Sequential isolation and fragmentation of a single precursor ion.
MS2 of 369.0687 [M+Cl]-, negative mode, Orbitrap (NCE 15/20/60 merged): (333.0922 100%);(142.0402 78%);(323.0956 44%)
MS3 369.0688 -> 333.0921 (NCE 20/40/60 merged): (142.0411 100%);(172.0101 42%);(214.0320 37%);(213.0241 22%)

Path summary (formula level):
C17H14ClN6S- -(ClH)-> C17H13N6S-
formula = C17H14N6S
smiles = c1(NCc2ccccc2)nc(-c2cccc(-n3cnnn3)c2)cs1
